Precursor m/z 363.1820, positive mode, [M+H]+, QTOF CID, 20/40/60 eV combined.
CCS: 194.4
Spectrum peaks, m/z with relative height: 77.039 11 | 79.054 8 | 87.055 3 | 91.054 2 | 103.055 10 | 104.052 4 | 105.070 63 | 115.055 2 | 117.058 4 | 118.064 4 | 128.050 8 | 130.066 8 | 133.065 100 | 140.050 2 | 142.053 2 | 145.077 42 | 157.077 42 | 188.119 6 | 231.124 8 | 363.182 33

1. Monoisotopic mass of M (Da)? 362.1743
2. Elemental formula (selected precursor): C21H23N4O2+
3. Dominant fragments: 145.077 C9H9N2+; 133.065 C9H9O+; 105.070 C8H9+
4. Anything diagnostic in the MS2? 77.039 = phenyl
5. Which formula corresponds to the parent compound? C21H22N4O2
6. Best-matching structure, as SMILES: c12ccccc1C(NC(=O)N(C)Cc1cnn(-c3ccccc3)c1)CCO2
